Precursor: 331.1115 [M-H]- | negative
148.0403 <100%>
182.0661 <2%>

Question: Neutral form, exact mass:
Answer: 332.1195
Question: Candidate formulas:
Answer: C17H20N2O3S (-2.1 ppm), C18H21O4P (+3.1 ppm), C10H26ClN4O2PS (-4.5 ppm), C15H19F3N2OS (+5.3 ppm); 75 CHNOPSFCl formulas within 10 ppm
Question: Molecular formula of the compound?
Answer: C17H20N2O3S
Question: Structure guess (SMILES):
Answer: O=C(NCc1cccc(O)c1)c1sc(C2CCCOC2)nc1C
Question: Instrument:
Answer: Bruker timsTOF Pro 2
Question: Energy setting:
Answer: stepped 20/40/60 eV
Question: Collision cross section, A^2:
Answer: 206.4
